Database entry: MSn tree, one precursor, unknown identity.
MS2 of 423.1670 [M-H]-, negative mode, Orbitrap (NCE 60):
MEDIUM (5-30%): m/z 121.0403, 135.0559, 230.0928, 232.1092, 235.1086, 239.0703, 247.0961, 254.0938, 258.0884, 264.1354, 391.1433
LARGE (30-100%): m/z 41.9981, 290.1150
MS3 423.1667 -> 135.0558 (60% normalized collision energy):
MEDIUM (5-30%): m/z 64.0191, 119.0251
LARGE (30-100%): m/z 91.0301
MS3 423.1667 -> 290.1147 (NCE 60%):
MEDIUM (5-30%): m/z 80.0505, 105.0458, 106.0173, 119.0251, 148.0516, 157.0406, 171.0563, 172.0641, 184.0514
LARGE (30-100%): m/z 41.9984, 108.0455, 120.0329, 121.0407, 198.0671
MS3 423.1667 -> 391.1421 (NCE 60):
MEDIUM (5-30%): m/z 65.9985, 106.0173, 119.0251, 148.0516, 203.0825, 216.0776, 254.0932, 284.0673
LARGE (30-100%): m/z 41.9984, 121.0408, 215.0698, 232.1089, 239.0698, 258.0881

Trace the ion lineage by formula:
C22H23N4O5- -(CH4O)-> C21H19N4O4-
formula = C22H24N4O5
smiles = COC(=O)C1CCN(C(=O)c2cn(C)c3c(=O)n(Cc4ccccc4)c(=O)[nH]c23)CC1
